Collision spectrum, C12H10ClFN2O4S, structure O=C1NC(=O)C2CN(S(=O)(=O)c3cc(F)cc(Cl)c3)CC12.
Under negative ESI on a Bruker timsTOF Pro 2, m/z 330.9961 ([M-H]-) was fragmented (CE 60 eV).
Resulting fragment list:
big peaks (>30%): m/z 110.0254
mid-size peaks (5-30%): m/z 137.0352 [C6H5N2O2-], 139.0512 [C6H7N2O2-]
small peaks (<5%): m/z 128.9905 [C6H3ClF-], 144.0025
Ion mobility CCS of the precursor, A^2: 159.7
